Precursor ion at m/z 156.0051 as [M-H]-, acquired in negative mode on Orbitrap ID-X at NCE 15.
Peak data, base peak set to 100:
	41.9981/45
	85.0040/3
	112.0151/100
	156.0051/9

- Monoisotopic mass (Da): 157.0124
- What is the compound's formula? C4H3N3O4
- Ion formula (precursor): C4H2N3O4-
- Which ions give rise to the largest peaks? 112.0151 C3H2N3O2-, 41.9981 CNO-
- Neutral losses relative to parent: CO2 (carbon dioxide) to 112.0151
- Class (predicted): Triazinones
- Best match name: Oxonic Acid
- Suggested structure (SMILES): O=C(O)c1nc(=O)[nH]c(=O)[nH]1
